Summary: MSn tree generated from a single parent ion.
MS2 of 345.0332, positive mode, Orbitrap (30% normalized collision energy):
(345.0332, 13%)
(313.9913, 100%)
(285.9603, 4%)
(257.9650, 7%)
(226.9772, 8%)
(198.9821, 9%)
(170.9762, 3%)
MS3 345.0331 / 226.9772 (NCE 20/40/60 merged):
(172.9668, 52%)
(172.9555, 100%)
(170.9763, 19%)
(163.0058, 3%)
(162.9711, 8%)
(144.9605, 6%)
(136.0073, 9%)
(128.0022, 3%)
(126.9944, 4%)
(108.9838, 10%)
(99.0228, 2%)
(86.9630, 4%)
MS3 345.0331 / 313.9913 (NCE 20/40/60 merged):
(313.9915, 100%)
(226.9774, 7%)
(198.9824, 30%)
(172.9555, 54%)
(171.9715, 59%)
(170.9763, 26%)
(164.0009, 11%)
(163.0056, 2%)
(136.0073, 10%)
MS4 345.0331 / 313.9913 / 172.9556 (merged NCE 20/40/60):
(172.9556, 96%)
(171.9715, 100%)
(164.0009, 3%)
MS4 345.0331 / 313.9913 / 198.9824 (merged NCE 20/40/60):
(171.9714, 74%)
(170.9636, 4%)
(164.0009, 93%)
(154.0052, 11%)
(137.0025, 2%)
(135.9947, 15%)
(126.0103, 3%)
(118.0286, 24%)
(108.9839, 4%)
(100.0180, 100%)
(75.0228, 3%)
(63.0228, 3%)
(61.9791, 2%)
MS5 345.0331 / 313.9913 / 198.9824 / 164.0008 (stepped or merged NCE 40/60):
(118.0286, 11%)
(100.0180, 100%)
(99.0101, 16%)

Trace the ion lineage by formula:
C13H15Cl2N4OS+, minus CH5N gives C12H10Cl2N3OS+
Ion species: [M+H]+. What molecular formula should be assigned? C13H14Cl2N4OS. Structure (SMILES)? c1(Cl)ccc(-c2nnc(SCC(=O)NC)n2CC)c(Cl)c1.
